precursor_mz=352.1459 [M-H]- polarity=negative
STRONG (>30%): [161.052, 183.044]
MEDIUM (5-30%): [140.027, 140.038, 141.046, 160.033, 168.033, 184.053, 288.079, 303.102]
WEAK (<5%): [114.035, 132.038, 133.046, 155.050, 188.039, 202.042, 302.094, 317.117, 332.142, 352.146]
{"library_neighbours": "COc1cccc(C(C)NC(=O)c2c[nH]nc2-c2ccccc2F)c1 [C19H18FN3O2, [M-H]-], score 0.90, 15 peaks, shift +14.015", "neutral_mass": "353.1540", "formula": "C20H20FN3O2", "precursor_ion": "C20H19FN3O2-", "smiles": "CCOc1cccc(C(C)NC(=O)c2c[nH]nc2-c2ccccc2F)c1", "name": "N-[1-(3-ethoxyphenyl)ethyl]-3-(2-fluorophenyl)-1H-pyrazole-4-carboxamide", "instrument": "Bruker timsTOF Pro 2", "collision_energy": "40 eV", "ccs": "186.7"}
